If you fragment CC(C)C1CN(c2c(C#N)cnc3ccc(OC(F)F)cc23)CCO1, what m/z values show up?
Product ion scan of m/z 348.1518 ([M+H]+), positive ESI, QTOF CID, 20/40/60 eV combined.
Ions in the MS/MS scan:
SHORT, ≤ 5 %: 248.0633; 183.0791; 221.0527; 184.0634; 142.0534 | MEDIUM, 5–30 %: 212.0824; 185.0716; 195.0796; 235.0678; 194.0720; 168.0680; 234.0603; 167.0611 | TALL, > 30 %: 348.1526; 262.0790
CCS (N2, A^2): 179.3
